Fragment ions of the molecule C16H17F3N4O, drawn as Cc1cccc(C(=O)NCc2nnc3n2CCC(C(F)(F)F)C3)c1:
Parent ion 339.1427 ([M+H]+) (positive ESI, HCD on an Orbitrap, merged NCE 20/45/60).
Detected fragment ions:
65.0387=3
91.0544=31 (C7H7+)
109.0649=27
119.0491=100 (C8H7O+)
192.0746=5 (C7H9F3N3+)
204.0745=11 (C8H9F3N3+)
339.1425=63 (C16H18F3N4O+)
